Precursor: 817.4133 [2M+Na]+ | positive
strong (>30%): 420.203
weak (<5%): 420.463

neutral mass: 397.2114
formula: C21H27N5O3
instrument: Bruker timsTOF Pro 2
collision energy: 20 eV
ccs: 285.6
